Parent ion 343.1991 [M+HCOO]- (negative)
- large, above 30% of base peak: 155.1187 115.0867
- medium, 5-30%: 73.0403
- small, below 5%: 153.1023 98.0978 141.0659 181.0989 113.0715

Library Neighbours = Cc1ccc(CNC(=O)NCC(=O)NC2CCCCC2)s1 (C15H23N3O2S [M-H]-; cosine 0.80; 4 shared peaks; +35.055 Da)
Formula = C14H26N4O3
Precursor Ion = C15H27N4O5-
Fragments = 155.1187 C8H15N2O-; 115.0867 C5H11N2O-; 73.0403 C2H5N2O-
Smiles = CC(C)NC(=O)CNC(=O)NCC(=O)NC1CCCCC1
Instrument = Bruker timsTOF Pro 2
Collision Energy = 60 eV
Ccs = 182.7
